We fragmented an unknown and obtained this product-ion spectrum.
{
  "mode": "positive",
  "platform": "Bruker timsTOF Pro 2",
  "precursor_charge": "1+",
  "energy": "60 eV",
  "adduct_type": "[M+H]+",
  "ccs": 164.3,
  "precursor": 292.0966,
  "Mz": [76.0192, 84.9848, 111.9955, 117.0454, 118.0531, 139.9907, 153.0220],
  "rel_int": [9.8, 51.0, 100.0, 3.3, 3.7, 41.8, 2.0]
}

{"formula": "C13H14ClN5O", "rdbe": "9", "smiles": "C1CCC(Cn2ccnn2)N1C(=O)c1ccncc1Cl"}
